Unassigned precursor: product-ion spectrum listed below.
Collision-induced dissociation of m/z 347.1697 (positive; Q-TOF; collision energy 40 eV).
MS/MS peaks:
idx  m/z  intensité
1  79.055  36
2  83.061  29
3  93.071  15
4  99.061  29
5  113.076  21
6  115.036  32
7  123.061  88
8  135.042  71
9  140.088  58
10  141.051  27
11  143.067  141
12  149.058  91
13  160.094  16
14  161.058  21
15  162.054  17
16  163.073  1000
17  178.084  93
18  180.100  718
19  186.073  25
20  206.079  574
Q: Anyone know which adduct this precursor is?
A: [M+H]+
Q: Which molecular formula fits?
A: C15H21F3N4O2
Q: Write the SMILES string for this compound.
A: CCC(NC(=O)N1CC2CCCC2(C(F)(F)F)C1)c1noc(C)n1
